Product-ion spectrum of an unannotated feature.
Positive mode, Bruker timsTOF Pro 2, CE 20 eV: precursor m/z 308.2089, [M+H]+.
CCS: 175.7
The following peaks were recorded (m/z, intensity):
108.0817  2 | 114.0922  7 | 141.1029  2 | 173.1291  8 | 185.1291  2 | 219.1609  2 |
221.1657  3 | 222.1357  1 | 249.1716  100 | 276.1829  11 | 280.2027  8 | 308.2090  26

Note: [M+H]+ assumed; M = 308.2089 - 1.0073 = 307.2016 Da.
There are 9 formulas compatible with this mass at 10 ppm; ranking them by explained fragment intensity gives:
C15H25N5O2 +2.6 ppm, 100%
C15H33NOS2 +4.1 ppm, 82%
C14H29NO6 +7.0 ppm, 82%
No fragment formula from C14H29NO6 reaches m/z 173.1291, yet C15H25N5O2 explains it as C8H17N2O2+.
The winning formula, C15H25N5O2, shows a +2.6 ppm deviation and RDBE 6.
Proposed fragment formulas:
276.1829 C14H22N5O+, loss of methanol (CH4O)
249.1716 C13H21N4O+, loss of C2H5NO
173.1291 C8H17N2O2+, loss of C7H9N3
114.0922 C6H12NO+, loss of C9H14N4O
Give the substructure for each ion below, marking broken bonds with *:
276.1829 *CC1(C(=O)NC)CCCN1Cc1cn(CC2CC2)nn1
249.1716 *C1(COC)CCCN1Cc1cn(CC2CC2)nn1
173.1291 *N1CCCC1(COC)C(=O)NC
114.0922 *N1CCCC1(*)COC
Identified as CNC(=O)C1(COC)CCCN1Cc1cn(CC2CC2)nn1 (molecular formula C15H25N5O2).
Other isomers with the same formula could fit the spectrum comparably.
